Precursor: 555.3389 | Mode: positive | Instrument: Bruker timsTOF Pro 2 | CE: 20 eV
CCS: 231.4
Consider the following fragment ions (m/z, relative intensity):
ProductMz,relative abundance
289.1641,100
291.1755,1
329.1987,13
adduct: [2M+Na]+
formula: C13H22N4O2
precursor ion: C26H44N8NaO4+
